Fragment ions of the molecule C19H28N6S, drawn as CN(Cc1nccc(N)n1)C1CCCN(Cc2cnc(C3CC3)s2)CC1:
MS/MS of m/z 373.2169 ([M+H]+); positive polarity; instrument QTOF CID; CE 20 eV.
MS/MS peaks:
strong (>30%): 235.127
medium (5-30%): 138.038 237.124 373.217
